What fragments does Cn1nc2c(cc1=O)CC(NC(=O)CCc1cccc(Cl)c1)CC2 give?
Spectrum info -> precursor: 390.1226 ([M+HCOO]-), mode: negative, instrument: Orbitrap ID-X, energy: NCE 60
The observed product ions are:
**major, > 30 %** 44.9977
**moderate, 5–30 %** 41.9980 [CNO-]; 182.0369
**minor, ≤ 5 %** 146.0604 [C9H8NO-]; 165.0106 [C9H6ClO-]
